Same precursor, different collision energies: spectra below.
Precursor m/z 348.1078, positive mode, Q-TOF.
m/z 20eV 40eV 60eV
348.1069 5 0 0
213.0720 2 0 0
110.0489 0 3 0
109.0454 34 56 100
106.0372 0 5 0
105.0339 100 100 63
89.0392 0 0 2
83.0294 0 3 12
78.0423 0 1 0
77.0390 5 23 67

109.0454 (C7H6F+) becomes the base peak at high energy, while 105.0339 (C7H5O+) holds that role at low energy.
Give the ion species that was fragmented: [M+H]+. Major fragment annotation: 109.0454 C7H6F+, 105.0339 C7H5O+, 77.0390 C6H5+. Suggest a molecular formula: C18H18FNO3S. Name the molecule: N-(1,1-dioxo-1lambda6-thiolan-3-yl)-N-[(2-fluorophenyl)methyl]benzamide. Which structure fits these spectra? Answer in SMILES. O=C(c1ccccc1)N(Cc1ccccc1F)C1CCS(=O)(=O)C1.
